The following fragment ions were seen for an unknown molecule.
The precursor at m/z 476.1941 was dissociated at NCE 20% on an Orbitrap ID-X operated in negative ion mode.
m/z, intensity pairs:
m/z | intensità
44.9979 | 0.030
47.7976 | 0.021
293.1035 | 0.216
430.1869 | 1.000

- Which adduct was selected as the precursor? [M+HCOO]-
- Loss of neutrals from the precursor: CH2O2 (formic acid from the adduct) to 430.1869
- What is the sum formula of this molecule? C24H25N5O3
- In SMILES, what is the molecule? C=CC(=O)N1CCCC(n2nc(-c3ccc(Oc4ccccc4)cc3)c(C(N)=O)c2N)C1
- Name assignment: Btk inhibitor 2
